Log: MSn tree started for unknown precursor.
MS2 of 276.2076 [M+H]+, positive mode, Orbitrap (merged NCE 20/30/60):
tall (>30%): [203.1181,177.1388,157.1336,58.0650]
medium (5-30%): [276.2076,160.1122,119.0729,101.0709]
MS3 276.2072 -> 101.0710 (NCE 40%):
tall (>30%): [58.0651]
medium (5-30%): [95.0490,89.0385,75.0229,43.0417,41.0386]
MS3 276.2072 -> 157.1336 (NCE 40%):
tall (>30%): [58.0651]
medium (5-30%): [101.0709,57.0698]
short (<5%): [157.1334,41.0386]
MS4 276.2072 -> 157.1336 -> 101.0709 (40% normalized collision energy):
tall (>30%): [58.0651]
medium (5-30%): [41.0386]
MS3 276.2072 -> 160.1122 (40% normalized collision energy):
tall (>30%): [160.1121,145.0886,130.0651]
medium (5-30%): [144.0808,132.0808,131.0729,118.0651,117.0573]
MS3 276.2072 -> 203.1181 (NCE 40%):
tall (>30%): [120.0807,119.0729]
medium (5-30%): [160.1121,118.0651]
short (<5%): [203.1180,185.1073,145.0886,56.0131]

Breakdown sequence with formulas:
C16H26N3O+ -(C12H17N)-> C4H9N2O+
C16H26N3O+ -(C8H9N)-> C8H17N2O+ -(C4H8)-> C4H9N2O+
C16H26N3O+ -(C5H12N2O)-> C11H14N+
C16H26N3O+ -(C4H11N)-> C12H15N2O+
1. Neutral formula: C16H25N3O
2. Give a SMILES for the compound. CCC(C)NC(=O)NCC(C)N1CCc2ccccc21
